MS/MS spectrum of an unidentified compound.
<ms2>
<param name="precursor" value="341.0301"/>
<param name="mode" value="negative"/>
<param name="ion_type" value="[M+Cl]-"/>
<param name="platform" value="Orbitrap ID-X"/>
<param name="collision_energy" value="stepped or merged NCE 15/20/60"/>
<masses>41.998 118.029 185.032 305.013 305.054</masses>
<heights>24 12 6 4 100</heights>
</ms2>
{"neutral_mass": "306.0616", "precursor_ion": "C15H9ClF3N2O2-", "fragments": "305.054 C15H8F3N2O2-, 41.998 CNO-", "neutral_losses": "ClH (hydrogen chloride) to 305.054", "diagnostic_ions": "41.998 = cyanate", "formula": "C15H9F3N2O2", "rdbe": "11", "groups": "benzene ring, pyrimidine, trifluoromethyl", "smiles": "O=c1[nH]c2ccccc2c(=O)n1-c1cccc(C(F)(F)F)c1"}
